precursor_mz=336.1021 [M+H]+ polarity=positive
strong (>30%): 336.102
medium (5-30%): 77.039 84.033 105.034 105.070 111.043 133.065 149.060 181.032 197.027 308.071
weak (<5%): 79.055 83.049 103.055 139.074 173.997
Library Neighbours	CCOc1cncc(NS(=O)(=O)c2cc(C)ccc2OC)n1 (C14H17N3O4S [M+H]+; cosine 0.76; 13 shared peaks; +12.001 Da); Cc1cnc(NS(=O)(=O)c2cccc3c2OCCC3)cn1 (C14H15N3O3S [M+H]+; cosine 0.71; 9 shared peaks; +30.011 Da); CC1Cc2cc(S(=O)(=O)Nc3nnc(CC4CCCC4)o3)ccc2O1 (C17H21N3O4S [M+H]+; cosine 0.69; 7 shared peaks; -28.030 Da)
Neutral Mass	335.0940
Candidate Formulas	C9H23Cl2N5O2S (-0.4 ppm), C7H17Cl2F2N9 (-1.1 ppm), C11H24F2NO2PS2 (-1.8 ppm), C15H17N3O4S (+2.5 ppm), C17H15F2NO4 (-6.2 ppm); 78 CHNOPSFCl formulas within 10 ppm
Formula	C15H17N3O4S
Fragments	308.071 C13H14N3O4S+; 197.027 C9H9O3S+; 181.032 C9H9O2S+; 105.070 C8H9+; 105.034 C7H5O+
Neutral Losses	C2H4 (ethylene) to 308.071
Diagnostic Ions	77.039 = phenyl
Rdbe	9
Groups	sulfonamide; benzene ring
Name	N-(6-ethoxypyrazin-2-yl)-3,4-dihydro-2H-1-benzopyran-8-sulfonamide
Smiles	CCOc1cncc(NS(=O)(=O)c2cccc3c2OCCC3)n1
Instrument	Bruker timsTOF Pro 2
Collision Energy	stepped 20/40/60 eV
Ccs	180.0
